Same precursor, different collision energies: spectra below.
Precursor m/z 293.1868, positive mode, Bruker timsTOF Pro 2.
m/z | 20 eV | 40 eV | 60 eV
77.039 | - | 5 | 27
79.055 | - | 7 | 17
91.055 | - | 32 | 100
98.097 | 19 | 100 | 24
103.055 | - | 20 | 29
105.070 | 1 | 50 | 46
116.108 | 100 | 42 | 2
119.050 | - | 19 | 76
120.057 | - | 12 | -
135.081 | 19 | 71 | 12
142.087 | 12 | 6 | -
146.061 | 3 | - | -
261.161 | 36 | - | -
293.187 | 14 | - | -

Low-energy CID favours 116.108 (C6H14NO+), whereas high-energy CID favours 91.055 (C7H7+).
ADDUCT	[M+H]+
FRAGMENTS	261.161 C15H21N2O2+; 142.087 C7H12NO2+; 135.081 C9H11O+; 120.057 C8H8O+; 119.050 C8H7O+; 116.108 C6H14NO+; 105.070 C8H9+; 103.055 C8H7+
FORMULA	C16H24N2O3
SMILES	c1cc(CNC(=O)N2CC(C)OC(C)C2)ccc1COC
